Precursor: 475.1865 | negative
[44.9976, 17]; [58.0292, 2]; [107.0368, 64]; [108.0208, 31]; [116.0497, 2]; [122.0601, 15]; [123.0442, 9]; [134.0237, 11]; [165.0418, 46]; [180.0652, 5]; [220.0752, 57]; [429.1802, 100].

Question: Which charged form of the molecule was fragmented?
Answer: [M+HCOO]-
Question: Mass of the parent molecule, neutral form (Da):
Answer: 430.1893
Question: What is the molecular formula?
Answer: C26H26N2O4
Question: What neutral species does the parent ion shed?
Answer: CH2O2 (formic acid from the adduct) to 429.1802
Question: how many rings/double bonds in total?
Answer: 15
Question: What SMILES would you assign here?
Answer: COc1ccc(OCC(=O)NCC(c2ccc(OC)cc2)c2c[nH]c3ccccc23)cc1
Question: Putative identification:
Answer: N-[2-(1H-indol-3-yl)-2-(4-methoxyphenyl)ethyl]-2-(4-methoxyphenoxy)acetamide
Question: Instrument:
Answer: Orbitrap ID-X
Question: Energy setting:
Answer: NCE 15/20/60 merged
